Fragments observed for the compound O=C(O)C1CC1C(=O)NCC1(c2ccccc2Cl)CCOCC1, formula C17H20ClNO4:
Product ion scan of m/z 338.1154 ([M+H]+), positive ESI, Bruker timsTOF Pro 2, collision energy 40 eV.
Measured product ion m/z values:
mz_array: [125.0158, 113.0239, 163.0316, 165.0466, 191.0636, 128.0616, 156.0941, 112.0398, 139.0313, 130.0772, 129.0706, 85.0285, 127.0554, 149.0161, 144.0936, 124.0397, 179.0630, 151.0309, 209.0746, 143.0866]
intensity_array: [999, 712, 237, 195, 151, 109, 103, 98, 97, 96, 88, 75, 72, 52, 51, 45, 45, 42, 42, 40]
ion: ["C7H6Cl+", "C5H5O3+", "C10H8Cl+", "C10H10Cl+", "C12H12Cl+", "C10H8+", "C12H12+", "C5H6NO2+", "C8H8Cl+", "C10H10+", "C10H9+", "C4H5O2+", "C10H7+", "C9H6Cl+", "C11H12+", "C6H6NO2+", "C11H12Cl+", "C9H8Cl+", "C12H14ClO+", "C11H11+"]
